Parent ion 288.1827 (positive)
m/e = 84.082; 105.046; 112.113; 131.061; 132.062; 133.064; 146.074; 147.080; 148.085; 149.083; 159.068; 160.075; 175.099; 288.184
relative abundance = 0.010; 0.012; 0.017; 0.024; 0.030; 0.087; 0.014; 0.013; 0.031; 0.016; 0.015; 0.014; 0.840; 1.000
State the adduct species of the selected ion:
[M+H]+
Which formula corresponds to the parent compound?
C15H21N5O
Assign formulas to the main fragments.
175.099 C9H11N4+
Enter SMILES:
CC(Nc1ccnc2c1cnn2C)C(=O)N1CCCCC1
Instrument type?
Bruker timsTOF Pro 2
Collision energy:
20/40/60 eV combined
Collision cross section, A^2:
172.7
